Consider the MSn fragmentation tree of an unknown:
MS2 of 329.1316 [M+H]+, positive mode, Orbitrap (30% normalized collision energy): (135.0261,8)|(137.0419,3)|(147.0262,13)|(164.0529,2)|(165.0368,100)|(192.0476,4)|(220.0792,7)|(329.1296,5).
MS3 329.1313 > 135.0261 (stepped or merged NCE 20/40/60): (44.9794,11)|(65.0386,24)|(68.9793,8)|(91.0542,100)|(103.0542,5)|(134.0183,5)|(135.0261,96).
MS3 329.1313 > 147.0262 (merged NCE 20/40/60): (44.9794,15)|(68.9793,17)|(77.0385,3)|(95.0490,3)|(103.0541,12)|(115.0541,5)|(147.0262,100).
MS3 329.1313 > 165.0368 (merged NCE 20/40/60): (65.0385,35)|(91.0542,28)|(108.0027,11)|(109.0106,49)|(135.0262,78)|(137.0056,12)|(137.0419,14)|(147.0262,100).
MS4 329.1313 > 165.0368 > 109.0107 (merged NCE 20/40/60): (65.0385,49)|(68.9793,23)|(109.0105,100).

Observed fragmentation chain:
C18H21N2O2S+ -(C10H14N2O2)-> C8H7S+
C18H21N2O2S+ -(C9H12N2O)-> C9H9OS+ -(C3H4O)-> C6H5S+
FORMULA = C18H20N2O2S
SMILES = CSc1ccccc1C(=O)N1CCCC(Oc2ccncc2)C1
